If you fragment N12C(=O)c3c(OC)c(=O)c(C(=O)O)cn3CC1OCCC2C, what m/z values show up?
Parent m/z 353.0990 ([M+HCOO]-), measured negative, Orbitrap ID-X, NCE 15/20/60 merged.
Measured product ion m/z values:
    44.9977/999 [CHO2-]
    176.0228/188 [C8H4N2O3-]
    307.0926/85 [C14H15N2O6-]
    191.0456/85 [C9H7N2O3-]
